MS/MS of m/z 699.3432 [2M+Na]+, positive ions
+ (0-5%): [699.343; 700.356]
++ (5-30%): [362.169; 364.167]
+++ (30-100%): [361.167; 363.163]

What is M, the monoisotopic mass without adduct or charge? 338.1761
What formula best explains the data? C18H27ClN2O2
Instrument: Bruker timsTOF Pro 2
Collision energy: 20 eV
CCS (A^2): 262.6
